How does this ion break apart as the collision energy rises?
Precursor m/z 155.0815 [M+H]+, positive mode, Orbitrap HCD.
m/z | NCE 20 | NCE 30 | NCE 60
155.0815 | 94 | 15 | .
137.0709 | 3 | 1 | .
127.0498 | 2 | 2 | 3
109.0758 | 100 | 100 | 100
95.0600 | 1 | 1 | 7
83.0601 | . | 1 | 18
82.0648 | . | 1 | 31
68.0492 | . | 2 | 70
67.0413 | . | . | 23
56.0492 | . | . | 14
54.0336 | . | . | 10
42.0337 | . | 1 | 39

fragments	109.0758 C6H9N2+; 83.0601 C4H7N2+
formula	C7H10N2O2
name	2-(1-methyl-1H-pyrazol-4-yl)propanoic acid
smiles	CC(C(=O)O)c1cnn(C)c1
